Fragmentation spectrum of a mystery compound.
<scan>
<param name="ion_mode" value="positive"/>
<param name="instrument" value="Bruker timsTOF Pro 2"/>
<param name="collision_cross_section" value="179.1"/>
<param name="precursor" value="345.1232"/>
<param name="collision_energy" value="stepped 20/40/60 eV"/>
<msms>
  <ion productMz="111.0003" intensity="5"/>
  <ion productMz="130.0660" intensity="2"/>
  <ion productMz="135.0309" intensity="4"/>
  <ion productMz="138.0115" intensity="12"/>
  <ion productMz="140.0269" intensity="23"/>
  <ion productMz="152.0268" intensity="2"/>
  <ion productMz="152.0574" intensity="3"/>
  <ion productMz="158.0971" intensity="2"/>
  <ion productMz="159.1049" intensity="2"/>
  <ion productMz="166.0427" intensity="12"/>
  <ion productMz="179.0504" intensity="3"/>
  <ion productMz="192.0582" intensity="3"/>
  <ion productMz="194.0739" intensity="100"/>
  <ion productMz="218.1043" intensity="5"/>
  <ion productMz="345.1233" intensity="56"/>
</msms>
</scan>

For [M+H]+ the neutral molecule weighs 345.1232 - 1.0073 = 344.1159.
formula_candidates=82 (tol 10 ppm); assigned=C16H17ClN6O; error=+2.0 ppm; rdbe=11
So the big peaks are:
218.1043 C10H12N5O+, loss of C6H6ClN
194.0739 C11H13ClN+, loss of C5H5N5O
166.0427 C9H9ClN+, loss of C7H9N5O
140.0269 C7H7ClN+, loss of C9H11N5O
138.0115 C7H5ClN+, loss of C9H13N5O
Hence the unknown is O=c1nc(NC2CCN(c3ccc(Cl)cc3)CC2)[nH]c2[nH]ncc12, corresponding to C16H17ClN6O.
